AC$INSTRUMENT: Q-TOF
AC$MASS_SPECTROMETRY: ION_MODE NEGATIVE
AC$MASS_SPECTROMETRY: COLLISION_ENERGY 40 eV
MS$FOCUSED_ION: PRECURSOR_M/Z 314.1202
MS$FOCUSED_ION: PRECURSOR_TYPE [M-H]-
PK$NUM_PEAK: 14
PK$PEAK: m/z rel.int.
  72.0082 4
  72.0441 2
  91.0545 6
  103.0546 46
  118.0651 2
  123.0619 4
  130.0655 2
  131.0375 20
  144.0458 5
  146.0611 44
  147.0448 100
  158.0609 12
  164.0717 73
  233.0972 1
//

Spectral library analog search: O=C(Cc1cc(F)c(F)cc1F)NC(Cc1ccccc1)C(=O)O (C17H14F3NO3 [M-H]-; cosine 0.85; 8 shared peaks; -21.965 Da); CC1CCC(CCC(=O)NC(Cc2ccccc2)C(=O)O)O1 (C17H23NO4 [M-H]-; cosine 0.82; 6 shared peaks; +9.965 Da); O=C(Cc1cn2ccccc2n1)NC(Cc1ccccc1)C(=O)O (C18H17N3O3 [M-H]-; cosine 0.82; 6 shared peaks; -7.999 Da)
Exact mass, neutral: 315.1271
Write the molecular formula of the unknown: C18H18FNO3
Major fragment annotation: 164.0717 C9H10NO2-; 147.0448 C9H7O2-; 146.0611 C9H8NO-; 131.0375 C8H5NO-; 103.0546 C8H7-
Annotated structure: CC(C(=O)NC(Cc1ccccc1)C(=O)O)c1ccccc1F
